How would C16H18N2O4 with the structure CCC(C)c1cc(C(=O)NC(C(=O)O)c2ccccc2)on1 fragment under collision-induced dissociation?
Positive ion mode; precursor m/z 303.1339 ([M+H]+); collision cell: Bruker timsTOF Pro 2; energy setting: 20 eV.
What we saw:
# mz	Height
79.0549	4
106.0656	10
107.0496	12
135.0446	56
152.0714	5
169.0981	4
201.0662	9
257.1291	100
